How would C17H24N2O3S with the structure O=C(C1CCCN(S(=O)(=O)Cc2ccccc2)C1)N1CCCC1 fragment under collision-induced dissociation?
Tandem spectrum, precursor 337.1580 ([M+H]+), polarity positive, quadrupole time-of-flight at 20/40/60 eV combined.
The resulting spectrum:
strong (>30%): 91.0544 [C7H7+] 229.1012 [C10H17N2O2S+]
medium (5-30%): 98.0604 [C5H8NO+] 114.0377 [C5H8NS+] 140.0171 [C6H6NOS+] 174.1286 181.1346 [C10H17N2O+] 202.1234 211.0906 [C10H15N2OS+] 273.1966 337.1581 [C17H25N2O3S+]
weak (<5%): 72.0809 [C4H10N+]
Ion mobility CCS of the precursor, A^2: 175.8
